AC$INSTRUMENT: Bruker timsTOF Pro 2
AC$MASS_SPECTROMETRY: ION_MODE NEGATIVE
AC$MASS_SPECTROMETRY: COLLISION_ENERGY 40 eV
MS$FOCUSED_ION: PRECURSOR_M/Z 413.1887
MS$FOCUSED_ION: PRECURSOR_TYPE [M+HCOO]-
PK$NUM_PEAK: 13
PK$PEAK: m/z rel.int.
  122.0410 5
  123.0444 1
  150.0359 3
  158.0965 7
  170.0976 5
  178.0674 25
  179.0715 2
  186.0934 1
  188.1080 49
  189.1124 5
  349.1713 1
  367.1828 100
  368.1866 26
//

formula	C22H25FN2O2
smiles	CC(C(=O)NCc1ccc(F)cc1)N1CC2(CCOCC2)c2ccccc21
